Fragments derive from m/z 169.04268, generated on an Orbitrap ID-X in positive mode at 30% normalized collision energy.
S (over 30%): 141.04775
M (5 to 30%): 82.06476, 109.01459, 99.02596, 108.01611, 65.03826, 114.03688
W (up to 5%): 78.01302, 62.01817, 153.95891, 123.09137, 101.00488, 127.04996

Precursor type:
[M+H-H2O]+
What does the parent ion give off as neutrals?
CO (carbon monoxide) to 141.04775
Determine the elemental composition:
C7H10N2O2S
Resolved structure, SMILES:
c1(C(=O)O)nc(N)sc1C(C)C
Identify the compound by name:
2-amino-5-isopropylthiazole-4-carboxylic acid
